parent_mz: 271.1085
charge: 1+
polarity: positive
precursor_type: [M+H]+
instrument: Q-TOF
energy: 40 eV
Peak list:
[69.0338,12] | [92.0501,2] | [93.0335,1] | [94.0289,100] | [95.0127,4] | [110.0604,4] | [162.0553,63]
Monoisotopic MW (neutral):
270.1004
Fragment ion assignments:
162.0553 C9H8NO2+, 110.0604 C6H8NO+, 94.0289 C5H4NO+, 69.0338 C4H5O+
Fragment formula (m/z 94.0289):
C5H4NO+
Proposed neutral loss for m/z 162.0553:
C6H7NO
Molecular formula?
C15H14N2O3
Canonical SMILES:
Cc1oc(-c2ccco2)nc1Cn1cccc(C)c1=O
